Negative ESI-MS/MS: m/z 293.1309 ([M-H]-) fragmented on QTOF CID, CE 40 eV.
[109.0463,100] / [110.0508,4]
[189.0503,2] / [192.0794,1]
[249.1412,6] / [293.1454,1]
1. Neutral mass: 294.1380
2. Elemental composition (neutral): C15H19FN2O3
3. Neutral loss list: CO2 (carbon dioxide) to 249.1412
4. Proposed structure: Cc1cc(C(=O)N2CCCN(CC(=O)O)CC2)ccc1F
